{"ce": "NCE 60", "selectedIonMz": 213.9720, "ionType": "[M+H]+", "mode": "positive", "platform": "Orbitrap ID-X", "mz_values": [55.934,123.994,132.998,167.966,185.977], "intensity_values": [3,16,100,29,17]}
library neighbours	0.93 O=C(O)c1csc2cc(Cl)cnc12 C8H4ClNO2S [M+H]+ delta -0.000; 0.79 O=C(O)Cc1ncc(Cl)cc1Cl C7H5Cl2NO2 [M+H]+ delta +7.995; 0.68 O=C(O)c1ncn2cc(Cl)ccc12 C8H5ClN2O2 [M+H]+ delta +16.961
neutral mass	212.9651
formula	C8H4ClNO2S
precursor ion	C8H5ClNO2S+
fragments	185.977 C7H5ClNOS+, 167.966 C7H3ClNS+, 132.998 C7H3NS+
smiles	O=C(O)c1nc2cc(Cl)ccc2s1
